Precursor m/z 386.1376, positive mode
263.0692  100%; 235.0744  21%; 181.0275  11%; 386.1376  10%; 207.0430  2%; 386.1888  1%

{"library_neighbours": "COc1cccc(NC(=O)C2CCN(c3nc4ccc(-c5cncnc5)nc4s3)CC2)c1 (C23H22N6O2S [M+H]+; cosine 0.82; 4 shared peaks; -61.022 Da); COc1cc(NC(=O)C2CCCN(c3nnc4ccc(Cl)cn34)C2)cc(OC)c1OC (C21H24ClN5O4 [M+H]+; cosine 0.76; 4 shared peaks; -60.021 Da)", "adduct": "[M+H]+", "formula": "C19H20ClN5O2", "groups": "amide; methoxy; benzene ring; pyridine; piperidine; aryl chloride", "smiles": "n1nc(N2CCC(C(=O)Nc3cccc(OC)c3)CC2)n2cccc(Cl)c12", "name": "1-{8-CHLORO-[1,2,4]TRIAZOLO[4,3-A]PYRIDIN-3-YL}-N-(3-METHOXYPHENYL)PIPERIDINE-4-CARBOXAMIDE", "instrument": "Orbitrap ID-X", "collision_energy": "30% (normalized)"}
